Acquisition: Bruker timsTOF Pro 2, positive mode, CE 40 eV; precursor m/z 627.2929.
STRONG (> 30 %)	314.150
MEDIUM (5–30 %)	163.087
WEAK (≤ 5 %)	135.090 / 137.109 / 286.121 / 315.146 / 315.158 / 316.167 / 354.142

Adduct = [2M+H]+
Formula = C17H19N3O3
Smiles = CCn1cc(C(=O)Nc2ccc(CC(=O)O)cc2)c(C2CC2)n1
